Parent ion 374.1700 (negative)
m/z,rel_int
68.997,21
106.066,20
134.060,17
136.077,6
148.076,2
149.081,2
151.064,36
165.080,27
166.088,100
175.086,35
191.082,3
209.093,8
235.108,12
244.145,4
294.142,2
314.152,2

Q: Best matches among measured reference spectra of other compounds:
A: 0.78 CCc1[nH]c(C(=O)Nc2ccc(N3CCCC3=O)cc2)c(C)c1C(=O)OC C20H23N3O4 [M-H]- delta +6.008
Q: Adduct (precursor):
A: [M-H]-
Q: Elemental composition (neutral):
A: C17H24F3N3O3
Q: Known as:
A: methyl 2-ethyl-4-methyl-5-[4-(2,2,2-trifluoroethyl)-1,4-diazepane-1-carbonyl]-1H-pyrrole-3-carboxylate
Q: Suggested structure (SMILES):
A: CCc1[nH]c(C(=O)N2CCCN(CC(F)(F)F)CC2)c(C)c1C(=O)OC
Q: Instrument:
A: Bruker timsTOF Pro 2
Q: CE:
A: 60 eV
Q: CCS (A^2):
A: 186.3
